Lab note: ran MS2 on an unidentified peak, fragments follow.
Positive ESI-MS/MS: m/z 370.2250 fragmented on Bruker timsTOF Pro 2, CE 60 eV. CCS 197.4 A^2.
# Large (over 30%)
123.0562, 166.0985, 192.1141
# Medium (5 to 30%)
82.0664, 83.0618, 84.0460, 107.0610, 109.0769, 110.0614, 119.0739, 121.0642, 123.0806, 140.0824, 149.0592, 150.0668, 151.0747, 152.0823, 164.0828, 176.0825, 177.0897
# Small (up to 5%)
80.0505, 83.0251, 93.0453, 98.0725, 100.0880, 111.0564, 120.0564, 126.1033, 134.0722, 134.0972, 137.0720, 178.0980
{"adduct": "[M+H]+", "neutral_mass": "369.2165", "precursor_ion": "C20H28N5O2+", "fragments": "192.1141 C10H14N3O+, 166.0985 C8H12N3O+, 123.0562 C6H7N2O+, 109.0769 C6H9N2+, 83.0618 C4H7N2+", "formula": "C20H27N5O2", "rdbe": "10", "smiles": "CCc1ccccc1NC(=O)CN1CCN(c2nc(C)cc(OC)n2)CC1", "name": "N-(2-ethylphenyl)-2-[4-(4-methoxy-6-methylpyrimidin-2-yl)piperazin-1-yl]acetamide"}
